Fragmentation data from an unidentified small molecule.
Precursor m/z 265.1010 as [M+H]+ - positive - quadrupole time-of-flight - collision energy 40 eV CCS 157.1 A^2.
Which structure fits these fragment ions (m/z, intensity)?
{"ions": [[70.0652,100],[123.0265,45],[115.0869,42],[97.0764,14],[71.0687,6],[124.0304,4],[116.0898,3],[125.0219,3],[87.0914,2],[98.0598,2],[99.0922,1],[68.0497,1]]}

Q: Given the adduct [M+H]+, what is the neutral mass? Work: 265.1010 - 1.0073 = 264.0937 Da.
Formula: C13H16N2O2S, +1.8 ppm, RDBE 7 (one of 24 candidates at 10 ppm).
Interpretation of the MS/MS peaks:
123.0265 C7H7S+, loss of C6H10N2O2
115.0869 C5H11N2O+, loss of C8H6OS
97.0764 C5H9N2+, loss of C8H8O2S
70.0652 C4H8N+, loss of C9H9NO2S
Putative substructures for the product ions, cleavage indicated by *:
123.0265 *CSc1ccccc1
115.0869 *NC1CCCNC1=O
Formula C13H16N2O2S - structure O=C(CSc1ccccc1)NC1CCCNC1=O.
